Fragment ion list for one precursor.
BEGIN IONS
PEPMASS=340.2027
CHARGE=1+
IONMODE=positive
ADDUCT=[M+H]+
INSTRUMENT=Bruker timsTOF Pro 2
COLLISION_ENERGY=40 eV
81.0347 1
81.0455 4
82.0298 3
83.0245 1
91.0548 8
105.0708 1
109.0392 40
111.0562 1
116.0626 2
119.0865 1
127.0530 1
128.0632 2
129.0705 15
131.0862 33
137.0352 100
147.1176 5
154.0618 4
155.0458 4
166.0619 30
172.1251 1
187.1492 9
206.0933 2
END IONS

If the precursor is [M+H]+, then M = 340.2027 - 1.0073 = 339.1954 Da.
Candidate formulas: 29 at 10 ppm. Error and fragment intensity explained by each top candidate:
C17H26FN3O3 -1.2 ppm, 83%
C20H25N3O2 +2.2 ppm, 80%
C17H29N3O2S -7.7 ppm, 80%
Parsimony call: C20H25N3O2 (+2.2 ppm, RDBE 10) beats C17H26FN3O3, which covers the fragments equally but needs more heteroatom kinds.
Subformula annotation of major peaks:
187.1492 C14H19+, loss of C6H7N3O2
166.0619 C7H8N3O2+, loss of C13H18
137.0352 C6H5N2O2+, loss of C14H21N
131.0862 C10H11+, loss of C10H15N3O2
129.0705 C10H9+, loss of C10H17N3O2
109.0392 C5H5N2O+, loss of C15H21NO
91.0548 C7H7+, loss of C13H19N3O2; benzyl/tropylium
Which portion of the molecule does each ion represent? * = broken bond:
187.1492 *CCCC(*)c1ccc(C(C)(C)C)cc1
166.0619 *CN(*)C(=O)c1ccc(OC)nn1
137.0352 *C(=O)c1ccc(OC)nn1
131.0862 *c1ccc(C(C)(C)C)cc1
Final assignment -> 3-[2-(4-tert-butylphenyl)pyrrolidine-1-carbonyl]-6-methoxypyridazine, C20H25N3O2, COc1ccc(C(=O)N2CCCC2c2ccc(C(C)(C)C)cc2)nn1
